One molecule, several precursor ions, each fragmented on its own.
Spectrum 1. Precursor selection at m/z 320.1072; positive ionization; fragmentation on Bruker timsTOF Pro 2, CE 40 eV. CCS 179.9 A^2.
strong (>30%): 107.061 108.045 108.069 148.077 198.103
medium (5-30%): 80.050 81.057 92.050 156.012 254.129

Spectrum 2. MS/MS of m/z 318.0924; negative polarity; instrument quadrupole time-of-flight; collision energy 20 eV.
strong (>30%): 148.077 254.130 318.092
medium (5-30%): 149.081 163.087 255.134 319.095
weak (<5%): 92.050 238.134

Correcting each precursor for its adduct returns 319.0999 from 320.1072 as [M+H]+, 319.0997 from 318.0924 as [M-H]-.
Question: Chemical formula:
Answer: C15H17N3O3S
Question: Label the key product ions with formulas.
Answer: from the [M+H]+ precursor, 148.077 C9H10NO+, 108.069 C6H8N2+, 107.061 C6H7N2+, 92.050 C6H6N+, 80.050 C5H6N+
Question: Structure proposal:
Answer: CCC(=O)Nc1ccc(S(=O)(=O)Nc2ccc(C)cn2)cc1
Question: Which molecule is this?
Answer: N-{4-[(5-methylpyridin-2-yl)sulfamoyl]phenyl}propanamide
